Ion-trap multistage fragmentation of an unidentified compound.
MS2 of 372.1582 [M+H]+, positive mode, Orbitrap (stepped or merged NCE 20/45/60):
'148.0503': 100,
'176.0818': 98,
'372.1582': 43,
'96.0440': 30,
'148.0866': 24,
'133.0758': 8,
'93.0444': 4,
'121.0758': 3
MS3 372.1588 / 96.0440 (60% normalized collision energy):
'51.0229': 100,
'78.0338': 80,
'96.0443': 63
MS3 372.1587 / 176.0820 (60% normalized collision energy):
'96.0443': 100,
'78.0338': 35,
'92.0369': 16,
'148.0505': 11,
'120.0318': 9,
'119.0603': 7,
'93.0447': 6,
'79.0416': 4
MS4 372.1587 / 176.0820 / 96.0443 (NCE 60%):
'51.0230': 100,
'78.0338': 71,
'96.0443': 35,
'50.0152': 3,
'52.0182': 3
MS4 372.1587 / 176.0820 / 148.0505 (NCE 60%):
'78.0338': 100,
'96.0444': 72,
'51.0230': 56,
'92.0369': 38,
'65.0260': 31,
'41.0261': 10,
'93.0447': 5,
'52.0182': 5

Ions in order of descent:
C19H23ClN5O+, minus C10H13ClN2 gives C9H10N3O+, minus C2H4 gives C7H6N3O+
1. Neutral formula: C19H22ClN5O
2. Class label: Organoheterocyclic compounds > Diazinanes > Piperazines
3. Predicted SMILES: O=c1n(CCCN2CCN(c3cccc(Cl)c3)CC2)nc2ccccn12
4. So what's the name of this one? trazodone
